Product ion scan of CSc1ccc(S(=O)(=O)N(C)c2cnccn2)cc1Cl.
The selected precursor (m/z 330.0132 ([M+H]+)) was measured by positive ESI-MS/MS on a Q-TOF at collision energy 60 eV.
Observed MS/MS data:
79.030 : 5 C4H3N2+
80.038 : 100 C4H4N2+
108.056 : 19 C5H6N3+
109.064 : 16
121.011 : 3 C7H5S+
122.019 : 3 C7H6S+
141.965 : 2
144.988 : 2 C6H6ClS+
Collision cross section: 175.0
